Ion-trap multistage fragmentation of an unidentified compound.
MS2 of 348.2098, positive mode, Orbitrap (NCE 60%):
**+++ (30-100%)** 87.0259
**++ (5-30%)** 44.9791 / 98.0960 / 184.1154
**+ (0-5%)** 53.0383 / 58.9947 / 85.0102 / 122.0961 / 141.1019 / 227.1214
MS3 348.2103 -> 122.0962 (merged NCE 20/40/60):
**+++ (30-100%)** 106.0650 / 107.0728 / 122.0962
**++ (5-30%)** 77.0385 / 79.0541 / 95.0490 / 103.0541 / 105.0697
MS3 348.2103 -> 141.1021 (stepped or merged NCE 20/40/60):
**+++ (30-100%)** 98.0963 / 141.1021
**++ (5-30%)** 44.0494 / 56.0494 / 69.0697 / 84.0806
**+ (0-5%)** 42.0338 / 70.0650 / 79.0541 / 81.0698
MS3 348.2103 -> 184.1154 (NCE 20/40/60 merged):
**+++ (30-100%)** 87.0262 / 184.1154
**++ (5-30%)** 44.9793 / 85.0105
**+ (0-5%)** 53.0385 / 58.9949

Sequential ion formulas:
C19H30N3OS+ -(C11H18N2OS)-> C8H12N+
C19H30N3OS+ -(C12H17NS)-> C7H13N2O+
C19H30N3OS+ -(C9H12N2O)-> C10H18NS+
Adduct: [M+H]+
Formula: C19H29N3OS
Smiles: c1cc(NC(=O)NCC2CCN(C3CCSC3)CC2)cc(C)c1C
